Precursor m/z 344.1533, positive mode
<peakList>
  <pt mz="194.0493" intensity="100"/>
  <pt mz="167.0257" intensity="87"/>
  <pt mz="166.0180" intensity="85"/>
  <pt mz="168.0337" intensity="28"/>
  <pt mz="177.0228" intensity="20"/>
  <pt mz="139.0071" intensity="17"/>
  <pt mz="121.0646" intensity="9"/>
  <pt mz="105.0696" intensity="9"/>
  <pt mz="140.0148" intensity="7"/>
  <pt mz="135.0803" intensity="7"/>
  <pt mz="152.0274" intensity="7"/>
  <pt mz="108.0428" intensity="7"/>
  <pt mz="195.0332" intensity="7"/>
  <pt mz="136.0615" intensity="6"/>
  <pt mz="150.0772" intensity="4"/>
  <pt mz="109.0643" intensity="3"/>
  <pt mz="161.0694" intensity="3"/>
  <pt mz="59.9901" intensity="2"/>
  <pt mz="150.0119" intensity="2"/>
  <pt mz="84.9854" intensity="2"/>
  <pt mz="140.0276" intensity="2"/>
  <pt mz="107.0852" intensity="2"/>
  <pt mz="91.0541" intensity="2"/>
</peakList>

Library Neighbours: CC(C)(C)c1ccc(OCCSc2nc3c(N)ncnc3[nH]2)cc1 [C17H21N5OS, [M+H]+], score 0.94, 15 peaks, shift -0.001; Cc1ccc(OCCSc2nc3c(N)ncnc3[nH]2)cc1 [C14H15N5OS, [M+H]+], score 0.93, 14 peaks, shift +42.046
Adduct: [M+H]+
Candidate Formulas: C16H23ClFN3O2 (-0.8 ppm), C17H21N5OS (-1.9 ppm), C16H25NO5S (+2.0 ppm), C18H27Cl2NO (-2.8 ppm), C12H24F2N3O4P (-3.6 ppm); 22 CHNOPSFCl formulas within 5 ppm
Formula: C17H21N5OS
Diagnostic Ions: 136.0615 = protonated adenine
Groups: thioether, benzene ring, imidazole, pyrimidine
Name: 8-({2-[5-methyl-2-(propan-2-yl)phenoxy]ethyl}sulfanyl)-9H-purin-6-amine
Smiles: Cc1ccc(C(C)C)c(OCCSc2nc3ncnc(N)c3[nH]2)c1
Instrument: Orbitrap ID-X
Collision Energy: 60% (normalized)
